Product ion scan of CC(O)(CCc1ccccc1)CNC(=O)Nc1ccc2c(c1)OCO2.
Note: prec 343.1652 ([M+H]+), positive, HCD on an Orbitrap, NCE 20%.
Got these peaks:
# Big peaks [above 30% of base peak]
145.1010, 162.1275, 181.0606, 325.1542
